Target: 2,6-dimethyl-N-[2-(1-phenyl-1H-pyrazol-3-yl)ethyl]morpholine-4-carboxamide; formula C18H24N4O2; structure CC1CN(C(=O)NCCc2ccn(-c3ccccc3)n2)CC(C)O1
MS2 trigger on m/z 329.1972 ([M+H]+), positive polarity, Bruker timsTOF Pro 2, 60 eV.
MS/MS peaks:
77.040:20[C6H5+] 91.056:48 98.098:23[C6H12N+] 104.050:20 115.055:8 116.108:5[C6H14NO+] 117.058:21 117.071:13 118.066:28 119.062:9 127.055:17 128.050:10[C9H6N+] 129.059:6 130.066:25 143.074:17 144.081:28 154.066:7[C11H8N+] 156.069:12[C10H8N2+] 169.077:7[C11H9N2+] 171.093:100[C11H11N2+]
